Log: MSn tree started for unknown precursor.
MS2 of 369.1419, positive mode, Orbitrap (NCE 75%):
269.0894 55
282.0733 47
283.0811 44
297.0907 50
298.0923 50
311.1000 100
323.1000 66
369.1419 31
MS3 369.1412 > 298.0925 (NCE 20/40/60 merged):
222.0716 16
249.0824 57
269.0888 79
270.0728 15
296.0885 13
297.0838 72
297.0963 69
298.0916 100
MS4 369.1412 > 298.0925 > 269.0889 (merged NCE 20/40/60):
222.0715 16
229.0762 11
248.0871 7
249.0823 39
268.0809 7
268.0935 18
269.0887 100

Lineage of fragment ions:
C21H19F2N2O2+ -(C4H7O)-> C17H12F2N2O+ -(CHO)-> C16H11F2N2+
ADDUCT: [M+H]+
FORMULA: C21H18F2N2O2
SMILES: Oc1c(F)cc(-c2cnccc2-c2ccc(N3CCOCC3)cc2)cc1F
